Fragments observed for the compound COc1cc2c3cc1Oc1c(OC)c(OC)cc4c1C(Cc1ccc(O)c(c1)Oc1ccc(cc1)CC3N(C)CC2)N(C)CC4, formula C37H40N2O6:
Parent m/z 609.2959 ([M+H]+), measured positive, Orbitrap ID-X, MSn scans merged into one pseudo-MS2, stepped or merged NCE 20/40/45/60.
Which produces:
609.2947 55 C37H41N2O6+
381.1809 26
286.0990 95
213.0910 17
199.0755 18
190.0862 15
178.0776 17
177.0784 15
176.1069 71
176.0620 28
175.0991 16
174.0913 100
161.0836 19
146.0963 37
132.0806 24
131.0728 26
130.0650 17
58.0648 20 C3H8N+
44.0494 37 C2H6N+
